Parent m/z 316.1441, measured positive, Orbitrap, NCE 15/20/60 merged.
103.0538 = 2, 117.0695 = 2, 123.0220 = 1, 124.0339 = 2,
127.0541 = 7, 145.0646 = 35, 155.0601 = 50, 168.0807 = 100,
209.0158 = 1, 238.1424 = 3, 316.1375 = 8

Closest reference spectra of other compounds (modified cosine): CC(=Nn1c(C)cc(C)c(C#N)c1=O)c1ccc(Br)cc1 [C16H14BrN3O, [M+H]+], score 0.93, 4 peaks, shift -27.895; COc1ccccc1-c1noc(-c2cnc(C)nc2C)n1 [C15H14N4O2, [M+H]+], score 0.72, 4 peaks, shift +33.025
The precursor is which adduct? [M+H]+
Formula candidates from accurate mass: C12H18F5N3O (-0.6 ppm), C12H21N5O3S (+1.0 ppm), C20H17N3O (-1.1 ppm), C15H17F4N3 (+3.1 ppm); 18 CHNOPSFCl formulas within 5 ppm
Give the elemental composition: C20H17N3O
Product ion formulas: 168.0807 C12H10N+; 127.0541 C10H7+
Which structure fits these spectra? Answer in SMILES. CC(=Nn1c(C)cc(C)c(C#N)c1=O)c1ccc2ccccc2c1
